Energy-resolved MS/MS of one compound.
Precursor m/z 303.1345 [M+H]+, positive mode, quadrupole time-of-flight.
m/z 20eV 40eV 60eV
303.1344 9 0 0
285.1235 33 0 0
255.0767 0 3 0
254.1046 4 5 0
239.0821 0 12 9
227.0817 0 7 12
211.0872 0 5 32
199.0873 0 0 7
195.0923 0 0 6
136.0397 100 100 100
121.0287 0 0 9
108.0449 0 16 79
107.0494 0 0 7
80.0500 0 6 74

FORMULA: C16H18N2O4
NAME: N-(4,5-dimethoxy-2-methylphenyl)-6-methyl-2-oxo-1,2-dihydropyridine-3-carboxamide
SMILES: COc1cc(C)c(NC(=O)c2ccc(C)[nH]c2=O)cc1OC
